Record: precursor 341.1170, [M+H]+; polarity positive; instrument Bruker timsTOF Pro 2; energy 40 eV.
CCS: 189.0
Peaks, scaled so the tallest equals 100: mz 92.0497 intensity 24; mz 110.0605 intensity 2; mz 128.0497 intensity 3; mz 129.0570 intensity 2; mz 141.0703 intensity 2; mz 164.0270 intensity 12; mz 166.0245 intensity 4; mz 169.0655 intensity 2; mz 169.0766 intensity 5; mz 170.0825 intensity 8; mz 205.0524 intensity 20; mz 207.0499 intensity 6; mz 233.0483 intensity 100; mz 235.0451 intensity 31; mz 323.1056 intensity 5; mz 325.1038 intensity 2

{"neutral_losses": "H2O (water) to 323.1056", "formula": "C18H17ClN4O", "smiles": "Cc1ccc(NC(=O)c2ccc(-n3nc(C)c(Cl)c3C)cc2)nc1"}
